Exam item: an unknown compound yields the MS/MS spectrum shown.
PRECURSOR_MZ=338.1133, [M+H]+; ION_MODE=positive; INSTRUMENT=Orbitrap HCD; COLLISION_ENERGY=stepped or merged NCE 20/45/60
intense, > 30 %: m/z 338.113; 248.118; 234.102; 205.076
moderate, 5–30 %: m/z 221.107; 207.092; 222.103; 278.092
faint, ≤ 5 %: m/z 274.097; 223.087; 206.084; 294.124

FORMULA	C18H15N3O4
GROUPS	carboxylic acid; aniline nitrogen; benzene ring; pyrimidine
SMILES	O=C(O)CC(Nc1nc(-c2ccccc2)nc2ccccc12)C(=O)O
